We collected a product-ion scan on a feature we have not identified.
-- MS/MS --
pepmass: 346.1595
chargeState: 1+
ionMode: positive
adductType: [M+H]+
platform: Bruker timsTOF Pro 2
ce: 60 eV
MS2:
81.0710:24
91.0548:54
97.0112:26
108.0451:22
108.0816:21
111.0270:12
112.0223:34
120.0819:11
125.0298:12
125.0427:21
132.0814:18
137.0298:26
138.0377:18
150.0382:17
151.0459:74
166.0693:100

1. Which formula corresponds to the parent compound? C18H23N3O2S
2. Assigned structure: CCN(Cc1nc2c(s1)CC(C)CC2)C(=O)c1cccc(=O)n1C
